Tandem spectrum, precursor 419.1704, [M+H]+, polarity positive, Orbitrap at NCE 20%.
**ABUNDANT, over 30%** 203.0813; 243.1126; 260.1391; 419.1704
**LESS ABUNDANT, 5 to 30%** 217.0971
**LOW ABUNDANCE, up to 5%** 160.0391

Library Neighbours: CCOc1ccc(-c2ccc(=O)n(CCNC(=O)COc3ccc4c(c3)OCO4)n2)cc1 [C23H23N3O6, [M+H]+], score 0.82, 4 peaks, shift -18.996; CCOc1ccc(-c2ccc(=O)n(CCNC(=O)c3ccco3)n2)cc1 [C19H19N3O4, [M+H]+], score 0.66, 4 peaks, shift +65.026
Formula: C23H22N4O4
Fragments: 260.1391 C14H18N3O2+, 243.1126 C14H15N2O2+, 217.0971 C12H13N2O2+, 203.0813 C11H11N2O2+, 160.0391 C9H6NO2+
Rdbe: 15
Smiles: CCOc1ccc(-c2ccc(=O)n(CCNC(=O)Cc3noc4ccccc34)n2)cc1
